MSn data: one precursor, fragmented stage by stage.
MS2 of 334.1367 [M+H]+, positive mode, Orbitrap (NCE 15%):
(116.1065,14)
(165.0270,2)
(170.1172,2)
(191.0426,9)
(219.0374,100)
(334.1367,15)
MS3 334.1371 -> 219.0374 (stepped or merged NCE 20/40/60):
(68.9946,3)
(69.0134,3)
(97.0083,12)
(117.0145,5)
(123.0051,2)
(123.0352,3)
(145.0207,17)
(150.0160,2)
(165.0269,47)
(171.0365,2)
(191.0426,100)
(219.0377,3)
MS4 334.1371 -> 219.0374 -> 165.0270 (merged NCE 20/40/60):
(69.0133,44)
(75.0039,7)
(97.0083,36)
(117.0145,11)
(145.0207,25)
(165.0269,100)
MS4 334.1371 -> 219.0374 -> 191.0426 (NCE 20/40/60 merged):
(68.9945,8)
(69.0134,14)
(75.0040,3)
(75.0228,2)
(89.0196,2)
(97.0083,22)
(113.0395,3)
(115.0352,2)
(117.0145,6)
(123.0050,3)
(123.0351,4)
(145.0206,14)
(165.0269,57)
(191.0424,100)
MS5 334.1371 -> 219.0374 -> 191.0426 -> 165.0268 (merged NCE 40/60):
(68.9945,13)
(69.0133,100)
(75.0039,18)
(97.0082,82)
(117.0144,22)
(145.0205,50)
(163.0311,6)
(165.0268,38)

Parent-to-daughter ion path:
C14H19F3N3O3+ -(C6H13NO)-> C8H6F3N2O2+ -(C3H2O)-> C5H4F3N2O+
C14H19F3N3O3+ -(C6H13NO)-> C8H6F3N2O2+ -(CO)-> C7H6F3N2O+ -(C2H2)-> C5H4F3N2O+
Write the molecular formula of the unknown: C14H18F3N3O3
Putative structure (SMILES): CC(C(=O)NCC1CCOCC1)n1nc(C(F)(F)F)ccc1=O
